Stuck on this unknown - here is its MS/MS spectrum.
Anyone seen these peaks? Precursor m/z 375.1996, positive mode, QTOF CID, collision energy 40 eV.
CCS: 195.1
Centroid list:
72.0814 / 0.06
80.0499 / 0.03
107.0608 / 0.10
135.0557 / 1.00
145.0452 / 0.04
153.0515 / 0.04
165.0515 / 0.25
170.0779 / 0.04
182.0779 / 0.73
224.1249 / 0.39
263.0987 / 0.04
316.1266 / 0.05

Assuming [M+H]+, what neutral mass results? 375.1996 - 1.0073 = 374.1923 Da.
Of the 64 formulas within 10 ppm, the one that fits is C20H24F2N4O (+1.4 ppm, RDBE 10).
Assigned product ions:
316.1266 C17H16F2N3O+, loss of C3H9N
224.1249 C13H16F2N+, loss of C7H9N3O
182.0779 C10H10F2N+, loss of C10H15N3O
170.0779 C9H10F2N+, loss of C11H15N3O
165.0515 C10H7F2+, loss of C10H18N4O
153.0515 C9H7F2+, loss of C11H18N4O
135.0557 C7H7N2O+, loss of C13H18F2N2
107.0608 C6H7N2+, loss of C14H18F2N2O
72.0814 C4H10N+, loss of C16H15F2N3O
The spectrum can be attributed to N-[2-(3,4-difluorophenyl)-1-(propan-2-yl)pyrrolidin-3-yl]-2,4-dimethylpyrimidine-5-carboxamide, C20H24F2N4O, Cc1ncc(C(=O)NC2CCN(C(C)C)C2c2ccc(F)c(F)c2)c(C)n1.
